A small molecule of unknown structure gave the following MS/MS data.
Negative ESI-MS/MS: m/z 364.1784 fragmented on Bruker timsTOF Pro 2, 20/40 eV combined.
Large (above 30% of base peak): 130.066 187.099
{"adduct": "[M-H]-", "formula": "C20H23N5O2", "smiles": "COc1ccc(CCNC(=O)Cn2nnc(Cc3ccc(C)cc3)n2)cc1"}
